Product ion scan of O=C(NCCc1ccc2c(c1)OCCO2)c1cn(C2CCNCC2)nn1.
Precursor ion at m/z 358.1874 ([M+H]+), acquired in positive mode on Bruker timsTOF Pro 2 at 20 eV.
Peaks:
strong (>30%): 84.0807 [C5H10N+]
medium (5-30%): 163.0755 [C10H11O2+] 358.1881 [C18H24N5O3+] 275.1151 [C13H15N4O3+] 180.1027 [C10H14NO2+] 151.0879 82.0649 [C5H8N+]
weak (<5%): 247.1086 229.0965
